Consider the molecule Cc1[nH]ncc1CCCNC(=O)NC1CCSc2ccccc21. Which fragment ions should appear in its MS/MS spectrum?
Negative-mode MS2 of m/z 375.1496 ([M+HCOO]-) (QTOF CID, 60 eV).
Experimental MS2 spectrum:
strong (>30%): 109.011 [C6H5S-] 136.024 [C7H6NS-]
medium (5-30%): 164.050 164.052 164.056
Ion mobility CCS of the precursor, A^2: 189.9
